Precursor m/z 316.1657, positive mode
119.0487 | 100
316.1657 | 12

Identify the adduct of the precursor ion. [M+H]+
Write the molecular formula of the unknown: C17H21N3O3
Annotate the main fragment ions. 119.0487 C8H7O+
What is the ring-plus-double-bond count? 9
Identify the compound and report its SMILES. Cc1ccccc1C(=O)N1CCC2(CC1)C(=O)N(C)C(=O)N2C
What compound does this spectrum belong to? 1,3-dimethyl-8-(2-methylbenzoyl)-1,3,8-triazaspiro[4.5]decane-2,4-dione
MS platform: Orbitrap ID-X
Energy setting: NCE 20%
